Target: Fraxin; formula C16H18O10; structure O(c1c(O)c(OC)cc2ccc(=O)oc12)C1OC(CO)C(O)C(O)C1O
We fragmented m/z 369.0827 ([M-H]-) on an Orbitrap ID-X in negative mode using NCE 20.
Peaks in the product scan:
206.022 30
207.029 999
300.026 51
369.080 901
